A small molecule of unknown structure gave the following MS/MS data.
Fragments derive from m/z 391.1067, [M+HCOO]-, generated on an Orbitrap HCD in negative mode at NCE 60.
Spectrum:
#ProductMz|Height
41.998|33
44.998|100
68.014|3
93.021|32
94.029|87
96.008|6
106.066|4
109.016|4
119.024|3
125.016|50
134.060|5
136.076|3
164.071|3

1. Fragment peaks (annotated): 106.066 C7H8N-, 94.029 C5H4NO-, 41.998 CNO-
2. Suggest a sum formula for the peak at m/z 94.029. C5H4NO-
3. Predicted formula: C18H19ClN2O3
4. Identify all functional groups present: amide, benzene ring, pyridine, aryl chloride
5. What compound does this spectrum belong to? N-[2-(4-chlorophenyl)ethyl]-2-(oxolan-3-yloxy)pyridine-4-carboxamide
6. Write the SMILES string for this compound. O=C(NCCc1ccc(Cl)cc1)c1ccnc(OC2CCOC2)c1
